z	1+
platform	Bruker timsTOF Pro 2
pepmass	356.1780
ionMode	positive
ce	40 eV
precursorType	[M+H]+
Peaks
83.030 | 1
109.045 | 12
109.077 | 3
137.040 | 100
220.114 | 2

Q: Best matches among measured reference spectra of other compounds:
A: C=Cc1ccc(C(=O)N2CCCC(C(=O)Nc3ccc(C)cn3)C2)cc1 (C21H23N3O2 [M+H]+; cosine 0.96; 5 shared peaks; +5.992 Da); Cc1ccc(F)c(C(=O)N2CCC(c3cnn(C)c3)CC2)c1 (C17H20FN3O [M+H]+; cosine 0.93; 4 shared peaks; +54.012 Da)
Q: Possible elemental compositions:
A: C17H23F2N3O3 (-0.1 ppm), C20H22FN3O2 (+3.1 ppm), C15H22F5N3O (+6.8 ppm); 46 CHNOPSFCl formulas within 10 ppm
Q: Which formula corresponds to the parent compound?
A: C20H22FN3O2
Q: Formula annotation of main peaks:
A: 137.040 C8H6FO+, 109.045 C7H6F+
Q: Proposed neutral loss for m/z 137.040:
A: C12H17N3O
Q: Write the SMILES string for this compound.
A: Cc1ccc(NC(=O)C2CCCN(C(=O)c3ccc(F)cc3C)C2)nc1
